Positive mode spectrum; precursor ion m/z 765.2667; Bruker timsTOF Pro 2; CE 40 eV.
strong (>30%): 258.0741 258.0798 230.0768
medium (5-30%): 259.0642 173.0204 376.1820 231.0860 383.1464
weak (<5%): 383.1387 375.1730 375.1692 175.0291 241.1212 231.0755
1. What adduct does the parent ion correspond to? [2M+H]+
2. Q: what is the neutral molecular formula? C19H18F4N2O2
3. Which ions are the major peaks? 258.0741 C12H11F3NO2+, 173.0204 C8H4F3O+
4. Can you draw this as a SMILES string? CCN(CC(=O)NCc1ccc(F)cc1)C(=O)c1ccccc1C(F)(F)F
5. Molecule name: 2-{N-ethyl-1-[2-(trifluoromethyl)phenyl]formamido}-N-[(4-fluorophenyl)methyl]acetamide
